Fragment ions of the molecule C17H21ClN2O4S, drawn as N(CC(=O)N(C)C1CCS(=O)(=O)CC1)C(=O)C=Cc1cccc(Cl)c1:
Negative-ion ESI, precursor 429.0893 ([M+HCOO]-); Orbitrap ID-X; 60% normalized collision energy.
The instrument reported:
strong (>30%): 63.9620 128.0083 133.0517 158.0609 216.1250
medium (5-30%): 41.9982 44.9978 64.9698 85.0404 91.0298 132.0438 220.0161
